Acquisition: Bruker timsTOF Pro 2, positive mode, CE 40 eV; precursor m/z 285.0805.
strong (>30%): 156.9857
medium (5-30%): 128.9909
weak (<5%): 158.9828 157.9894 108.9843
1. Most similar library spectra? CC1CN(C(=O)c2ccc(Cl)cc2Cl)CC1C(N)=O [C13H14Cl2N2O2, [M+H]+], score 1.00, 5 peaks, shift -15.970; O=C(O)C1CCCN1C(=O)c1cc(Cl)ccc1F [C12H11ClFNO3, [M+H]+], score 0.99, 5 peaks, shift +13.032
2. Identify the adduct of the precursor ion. [M+H]+
3. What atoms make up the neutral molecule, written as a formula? C13H14ClFN2O2
4. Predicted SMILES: CC1CN(C(=O)c2ccc(F)cc2Cl)CC1C(N)=O
